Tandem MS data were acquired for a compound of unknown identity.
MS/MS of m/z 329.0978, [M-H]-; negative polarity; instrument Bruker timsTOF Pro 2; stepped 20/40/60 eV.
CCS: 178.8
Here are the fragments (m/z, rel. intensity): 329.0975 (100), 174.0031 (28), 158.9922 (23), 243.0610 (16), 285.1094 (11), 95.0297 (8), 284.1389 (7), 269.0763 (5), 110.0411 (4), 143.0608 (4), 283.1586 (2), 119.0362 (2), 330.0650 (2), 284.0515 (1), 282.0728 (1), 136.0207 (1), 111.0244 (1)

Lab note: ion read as [M-H]-, so M = 329.0978 + 1.0073 = 330.1051 Da.
Accurate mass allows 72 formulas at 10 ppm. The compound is C14H19FN2O4S (+0.4 ppm, 6 rings plus double bonds).
The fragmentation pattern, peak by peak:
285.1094 C13H18FN2O2S-, loss of carbon dioxide (CO2)
269.0763 C12H14FN2O2S-, loss of acetic acid (C2H4O2)
243.0610 C10H12FN2O2S-, loss of C4H6O2
174.0031 C6H5FNO2S-, loss of C8H13NO2
158.9922 C6H4FO2S-, loss of C8H14N2O2
95.0297 C6H4F-, loss of C8H14N2O4S
Interpreted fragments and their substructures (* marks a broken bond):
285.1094 *CCCN1CCN(S(=O)(=O)c2ccc(F)cc2)CC1
269.0763 *CCN1CCN(S(=O)(=O)c2ccc(F)cc2)CC1
243.0610 *N1CCN(S(=O)(=O)c2ccc(F)cc2)CC1
174.0031 *N(*)S(=O)(=O)c1ccc(F)cc1
Final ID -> O=C(O)CCCN1CCN(S(=O)(=O)c2ccc(F)cc2)CC1 | C14H19FN2O4S
